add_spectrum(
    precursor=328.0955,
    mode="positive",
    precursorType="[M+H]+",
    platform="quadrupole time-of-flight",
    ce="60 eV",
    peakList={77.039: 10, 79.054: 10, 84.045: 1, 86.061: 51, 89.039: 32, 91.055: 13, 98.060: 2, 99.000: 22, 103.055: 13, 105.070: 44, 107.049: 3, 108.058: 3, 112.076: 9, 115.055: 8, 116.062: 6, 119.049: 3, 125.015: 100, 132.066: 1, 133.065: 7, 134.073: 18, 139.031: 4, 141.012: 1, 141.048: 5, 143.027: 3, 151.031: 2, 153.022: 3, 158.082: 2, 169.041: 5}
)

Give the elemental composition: C15H18ClNO5. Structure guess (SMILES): Cc1ccc(Cl)c(OC(C)C(=O)N2CCOCC2C(=O)O)c1. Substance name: 4-[2-(2-chloro-5-methylphenoxy)propanoyl]morpholine-3-carboxylic acid.
